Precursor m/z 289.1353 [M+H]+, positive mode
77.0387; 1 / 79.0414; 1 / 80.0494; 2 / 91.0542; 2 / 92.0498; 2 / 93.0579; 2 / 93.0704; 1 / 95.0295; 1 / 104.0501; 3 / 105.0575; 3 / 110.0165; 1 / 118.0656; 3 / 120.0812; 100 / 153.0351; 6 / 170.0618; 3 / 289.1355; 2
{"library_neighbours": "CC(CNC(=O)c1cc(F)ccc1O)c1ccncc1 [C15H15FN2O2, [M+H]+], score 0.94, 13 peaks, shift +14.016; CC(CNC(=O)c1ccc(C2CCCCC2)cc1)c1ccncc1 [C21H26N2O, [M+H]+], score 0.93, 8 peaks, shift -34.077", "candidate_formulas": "C17H21O2P (+0.4 ppm), C10H23Cl2FN4 (-1.2 ppm), C16H17FN2O2 (+2.1 ppm), C13H21ClF4 (+4.3 ppm), C11H17F5N2O (+6.7 ppm); 26 CHNOPSFCl formulas within 10 ppm", "formula": "C16H17FN2O2", "fragments": "170.0618 C8H9FNO2+, 153.0351 C8H6FO2+, 120.0812 C8H10N+, 118.0656 C8H8N+, 105.0575 C7H7N+", "smiles": "COc1ccc(F)cc1C(=O)NCC(C)c1ccncc1", "instrument": "Bruker timsTOF Pro 2", "collision_energy": "20/40/60 eV combined", "ccs": "168.2"}
